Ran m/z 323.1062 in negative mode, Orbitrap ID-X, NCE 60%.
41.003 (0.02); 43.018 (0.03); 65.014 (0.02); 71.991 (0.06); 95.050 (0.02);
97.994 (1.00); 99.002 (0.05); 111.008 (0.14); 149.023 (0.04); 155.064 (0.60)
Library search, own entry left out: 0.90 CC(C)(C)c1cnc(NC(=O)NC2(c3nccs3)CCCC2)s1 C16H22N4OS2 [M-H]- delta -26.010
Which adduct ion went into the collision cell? [M-H]-
Which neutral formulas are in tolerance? C10H21ClN6O2S (-0.1 ppm), C16H21FN2S2 (+1.4 ppm), C15H20N2O4S (-2.8 ppm); 30 CHNOPSFCl formulas within 5 ppm
Which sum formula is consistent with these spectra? C15H20N2O4S
Assigned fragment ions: 155.064 C7H11N2S-, 149.023 C8H5O3-, 111.008 C5H3O3-, 99.002 C3H3N2S-, 97.994 C3H2N2S-
Structural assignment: CC(C)(C)c1csc(NC(=O)C2C3CCC(O3)C2C(=O)O)n1
